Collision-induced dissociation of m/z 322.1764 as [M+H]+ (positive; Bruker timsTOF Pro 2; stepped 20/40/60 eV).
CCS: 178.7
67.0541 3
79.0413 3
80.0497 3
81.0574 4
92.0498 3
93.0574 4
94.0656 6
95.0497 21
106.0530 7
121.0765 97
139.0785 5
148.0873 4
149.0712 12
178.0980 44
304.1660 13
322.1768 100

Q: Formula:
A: C16H23N3O4
Q: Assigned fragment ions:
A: 304.1660 C16H22N3O3+; 178.0980 C9H12N3O+; 149.0712 C8H9N2O+; 121.0765 C7H9N2+; 95.0497 C6H7O+
Q: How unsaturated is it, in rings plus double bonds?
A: 7
Q: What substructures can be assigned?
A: carboxylic acid, amide, pyridine
Q: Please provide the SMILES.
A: CN(C)c1ccnc(C(=O)NCC(C(=O)O)C2CCOCC2)c1
Q: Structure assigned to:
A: 3-{[4-(dimethylamino)pyridin-2-yl]formamido}-2-(oxan-4-yl)propanoic acid
